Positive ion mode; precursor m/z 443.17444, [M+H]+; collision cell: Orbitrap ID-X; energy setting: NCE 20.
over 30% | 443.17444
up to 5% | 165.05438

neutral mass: 442.1675
formula: C22H26N4O4S
class: Organoheterocyclic compounds / Azoles
groups: amide; methoxy; benzene ring; piperidine; thiophene; imidazole
smiles: COc1ccc(-n2c(N(C)C)nc3cc(C(=O)N4CCC5(CC4)OCCO5)sc32)cc1
